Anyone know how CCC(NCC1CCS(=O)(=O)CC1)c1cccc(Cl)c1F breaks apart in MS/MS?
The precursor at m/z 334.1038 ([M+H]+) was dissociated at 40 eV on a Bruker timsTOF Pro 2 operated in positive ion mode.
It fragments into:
strong (>30%): 143.0064
medium (5-30%): 81.0699 147.0481
weak (<5%): 164.0745
